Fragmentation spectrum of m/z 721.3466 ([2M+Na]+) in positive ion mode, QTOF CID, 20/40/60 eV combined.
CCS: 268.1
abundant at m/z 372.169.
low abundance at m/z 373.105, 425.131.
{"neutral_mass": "349.1790", "formula": "C21H23N3O2", "fragments": "372.169 C21H23N3NaO2+"}
